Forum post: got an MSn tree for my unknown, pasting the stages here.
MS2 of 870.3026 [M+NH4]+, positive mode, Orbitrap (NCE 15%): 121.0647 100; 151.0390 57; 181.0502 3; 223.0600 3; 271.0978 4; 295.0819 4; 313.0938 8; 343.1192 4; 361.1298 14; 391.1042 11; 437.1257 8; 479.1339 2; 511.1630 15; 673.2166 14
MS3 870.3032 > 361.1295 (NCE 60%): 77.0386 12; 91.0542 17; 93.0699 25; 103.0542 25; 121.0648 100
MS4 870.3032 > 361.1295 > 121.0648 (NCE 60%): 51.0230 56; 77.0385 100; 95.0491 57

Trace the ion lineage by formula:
C39H52NO21+ -(C20H31NO14)-> C19H21O7+ -(C11H12O6)-> C8H9O+
Q: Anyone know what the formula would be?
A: C39H48O21
Q: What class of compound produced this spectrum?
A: Phenylpropanoids and polyketides > Tannins > Hydrolyzable tannins
Q: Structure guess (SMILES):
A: COC(=O)C1=COC(OC2OC(CO)C(O)C(O)C2O)C(=CCOC(=O)c2ccc(OC3OC(CO)C(O)C(O)C3O)c(OC)c2)C1CC(=O)OCCc1ccc(O)cc1
